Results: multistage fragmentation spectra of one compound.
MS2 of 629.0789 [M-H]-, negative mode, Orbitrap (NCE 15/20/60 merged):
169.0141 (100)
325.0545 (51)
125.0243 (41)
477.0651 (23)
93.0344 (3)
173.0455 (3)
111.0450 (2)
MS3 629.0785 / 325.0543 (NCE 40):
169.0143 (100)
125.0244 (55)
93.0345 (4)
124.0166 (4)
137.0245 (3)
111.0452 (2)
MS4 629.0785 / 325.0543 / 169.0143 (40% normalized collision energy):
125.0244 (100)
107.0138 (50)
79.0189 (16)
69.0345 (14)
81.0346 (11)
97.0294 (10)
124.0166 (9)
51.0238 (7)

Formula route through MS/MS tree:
C28H21O17-, minus C14H8O8 gives C14H13O9-, minus C7H8O4 gives C7H5O5-
Question: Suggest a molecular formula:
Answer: C28H22O17
Question: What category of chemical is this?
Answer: Phenylpropanoids and polyketides / Depsides and depsidones
Question: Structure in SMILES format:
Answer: O=C(O)C1=CC(O)C(O)C(OC(=O)c2cc(O)c(O)c(OC(=O)c3cc(O)c(O)c(OC(=O)c4cc(O)c(O)c(O)c4)c3)c2)C1
